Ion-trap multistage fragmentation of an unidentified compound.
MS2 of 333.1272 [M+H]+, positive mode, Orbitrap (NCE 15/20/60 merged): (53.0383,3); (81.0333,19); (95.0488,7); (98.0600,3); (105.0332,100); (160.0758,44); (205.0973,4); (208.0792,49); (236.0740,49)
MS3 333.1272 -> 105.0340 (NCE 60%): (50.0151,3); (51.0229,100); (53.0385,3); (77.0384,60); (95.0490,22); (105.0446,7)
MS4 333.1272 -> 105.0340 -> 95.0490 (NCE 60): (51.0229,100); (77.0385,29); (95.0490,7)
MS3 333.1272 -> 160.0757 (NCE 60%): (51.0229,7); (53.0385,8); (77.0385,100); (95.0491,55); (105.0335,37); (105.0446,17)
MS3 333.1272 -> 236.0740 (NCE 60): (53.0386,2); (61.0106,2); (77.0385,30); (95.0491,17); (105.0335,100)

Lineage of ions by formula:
C17H21N2O3S+ -(C10H16N2O2S)-> C7H5O+
C17H21N2O3S+ -(C7H11NO2S)-> C10H10NO+
C17H21N2O3S+ -(C5H7NO)-> C12H14NO2S+
1. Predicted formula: C17H20N2O3S
2. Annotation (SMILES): C(CCSC)(NC(=O)c1ccccc1)C(=O)NCc1ccco1
3. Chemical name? N-[1-{[(2-furylmethyl)amino]carbonyl}-3-(methylsulfanyl)propyl]benzamide
